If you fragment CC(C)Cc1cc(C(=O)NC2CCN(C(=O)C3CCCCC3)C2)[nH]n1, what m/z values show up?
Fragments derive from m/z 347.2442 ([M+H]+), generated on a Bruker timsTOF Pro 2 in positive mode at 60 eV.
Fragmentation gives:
# +++ (> 30 %)
151.087
# ++ (5–30 %)
83.086	108.032
# + (≤ 5 %)
70.066	191.130	192.114
Collision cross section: 194.8
